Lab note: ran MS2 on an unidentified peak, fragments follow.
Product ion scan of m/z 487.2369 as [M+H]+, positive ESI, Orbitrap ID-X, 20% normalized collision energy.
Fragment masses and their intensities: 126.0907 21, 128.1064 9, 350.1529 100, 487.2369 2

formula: C25H34N4O4S
smiles: c12c(SCC(=O)Nc3cc(C)ccc3OC)nc(=O)n(CCCN3CCOCC3)c1CCCC2
